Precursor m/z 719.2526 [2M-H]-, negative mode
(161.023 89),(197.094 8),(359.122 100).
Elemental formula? C16H19F3N2O4. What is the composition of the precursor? C32H37F6N4O8-. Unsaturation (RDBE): 7. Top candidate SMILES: O=C(CN1CCCC1C(=O)O)NCCOc1ccc(C(F)(F)F)cc1. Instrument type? Bruker timsTOF Pro 2. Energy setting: 40 eV. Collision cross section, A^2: 256.7.
